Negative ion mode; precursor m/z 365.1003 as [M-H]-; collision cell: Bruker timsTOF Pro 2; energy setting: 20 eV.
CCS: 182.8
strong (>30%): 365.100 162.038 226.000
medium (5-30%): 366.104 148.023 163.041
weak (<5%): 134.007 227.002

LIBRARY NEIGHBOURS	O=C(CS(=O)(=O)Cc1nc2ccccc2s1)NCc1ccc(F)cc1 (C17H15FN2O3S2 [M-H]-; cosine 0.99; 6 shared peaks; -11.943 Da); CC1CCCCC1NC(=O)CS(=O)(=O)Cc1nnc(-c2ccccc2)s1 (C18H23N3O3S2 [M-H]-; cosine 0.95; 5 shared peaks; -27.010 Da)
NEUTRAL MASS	366.1072
FORMULA	C17H22N2O3S2
FRAGMENTS	226.000 C9H8NO2S2-; 148.023 C8H6NS-; 134.007 C7H4NS-
SMILES	CC1CCCCC1NC(=O)CS(=O)(=O)Cc1nc2ccccc2s1
